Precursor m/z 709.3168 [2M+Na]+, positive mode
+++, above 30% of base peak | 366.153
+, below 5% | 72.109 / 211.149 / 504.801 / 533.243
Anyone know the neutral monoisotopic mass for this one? 343.1644
Formula: C17H21N5O3
Fragment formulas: 366.153 C17H21N5NaO3+
Give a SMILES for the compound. Cn1nc(C(=O)N2CCC(n3cc(C(=O)O)cn3)CC2)cc1C1CC1
Instrument: Bruker timsTOF Pro 2
Which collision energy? 20 eV
CCS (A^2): 265.8
